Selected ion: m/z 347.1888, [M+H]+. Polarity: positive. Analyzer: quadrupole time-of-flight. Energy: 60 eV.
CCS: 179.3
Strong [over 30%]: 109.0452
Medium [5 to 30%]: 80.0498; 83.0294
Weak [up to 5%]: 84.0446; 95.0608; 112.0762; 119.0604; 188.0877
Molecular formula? C18H23FN4O2
Propose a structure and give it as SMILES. C1C(OC)CC(c2ncc[nH]2)N1CC(=O)N(C)Cc1ccccc1F
